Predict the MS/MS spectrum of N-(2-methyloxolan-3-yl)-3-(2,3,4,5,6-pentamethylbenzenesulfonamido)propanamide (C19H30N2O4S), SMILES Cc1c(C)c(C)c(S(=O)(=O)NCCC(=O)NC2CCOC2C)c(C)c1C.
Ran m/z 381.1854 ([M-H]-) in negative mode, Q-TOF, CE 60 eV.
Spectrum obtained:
s (> 30 %): 112.077 [C6H10NO-] / 78.973 [HNO2S-] | m (5–30 %): 226.091 [C11H16NO2S-] / 98.061 [C5H8NO-] / 71.049 [C4H7O-] | w (≤ 5 %): 163.110 / 142.088 [C7H12NO2-] / 63.963 [O2S-]
